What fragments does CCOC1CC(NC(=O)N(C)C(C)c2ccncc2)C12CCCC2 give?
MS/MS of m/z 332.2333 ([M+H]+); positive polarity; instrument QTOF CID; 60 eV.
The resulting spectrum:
135.0928  100
80.0508  99
106.0660  57
94.0661  36
79.0554  21
121.0769  19
77.0397  13
107.0614  12
CCS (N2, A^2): 189.7
